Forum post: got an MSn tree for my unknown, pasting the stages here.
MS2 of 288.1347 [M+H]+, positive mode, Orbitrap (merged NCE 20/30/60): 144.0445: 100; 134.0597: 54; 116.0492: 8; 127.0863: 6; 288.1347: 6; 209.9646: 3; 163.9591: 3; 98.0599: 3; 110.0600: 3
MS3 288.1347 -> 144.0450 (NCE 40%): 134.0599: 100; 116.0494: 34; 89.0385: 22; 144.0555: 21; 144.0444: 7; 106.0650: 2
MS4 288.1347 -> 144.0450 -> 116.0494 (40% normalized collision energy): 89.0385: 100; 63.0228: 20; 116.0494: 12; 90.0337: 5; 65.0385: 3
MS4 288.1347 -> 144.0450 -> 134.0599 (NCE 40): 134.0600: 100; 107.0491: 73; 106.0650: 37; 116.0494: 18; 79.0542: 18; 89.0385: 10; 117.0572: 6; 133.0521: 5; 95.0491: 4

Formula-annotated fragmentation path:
C15H18N3O3+ -(C6H12N2O2)-> C9H6NO+ -(CO)-> C8H6N+
formula: C15H17N3O3
smiles: c1(C(=O)N2CCC(O)(C(N)=O)CC2)cccc2cc[nH]c12
name: 4-hydroxy-1-(1H-indole-7-carbonyl)piperidine-4-carboxamide
